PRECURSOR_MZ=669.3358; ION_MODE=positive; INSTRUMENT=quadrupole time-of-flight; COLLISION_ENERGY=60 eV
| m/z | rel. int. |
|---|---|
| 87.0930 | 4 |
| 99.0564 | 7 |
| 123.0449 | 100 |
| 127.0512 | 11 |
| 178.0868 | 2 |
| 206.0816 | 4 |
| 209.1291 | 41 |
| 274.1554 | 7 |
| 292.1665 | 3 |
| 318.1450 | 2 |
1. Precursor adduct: [2M+H]+
2. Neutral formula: C16H22N4O4
3. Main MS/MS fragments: 209.1291 C11H17N2O2+, 127.0512 C5H7N2O2+, 123.0449 C7H7O2+
4. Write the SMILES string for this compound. Cc1cc(C(=O)N2CCN(C(=O)C3(NC(N)=O)CC3)CC2)c(C)o1
5. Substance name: {1-[4-(2,5-dimethylfuran-3-carbonyl)piperazine-1-carbonyl]cyclopropyl}urea
